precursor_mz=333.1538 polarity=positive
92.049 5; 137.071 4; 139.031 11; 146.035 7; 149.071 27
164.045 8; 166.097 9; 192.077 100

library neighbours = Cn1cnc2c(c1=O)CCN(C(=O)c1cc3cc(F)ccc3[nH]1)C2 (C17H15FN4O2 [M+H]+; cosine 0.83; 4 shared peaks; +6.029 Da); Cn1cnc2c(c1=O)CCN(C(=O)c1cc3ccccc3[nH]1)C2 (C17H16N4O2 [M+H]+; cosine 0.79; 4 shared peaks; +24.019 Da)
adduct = [M+H]+
formula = C14H19F3N4O2
smiles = CC(C)C(NC(=O)N1CCc2c(ncn(C)c2=O)C1)C(F)(F)F
instrument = Orbitrap ID-X
collision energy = NCE 30
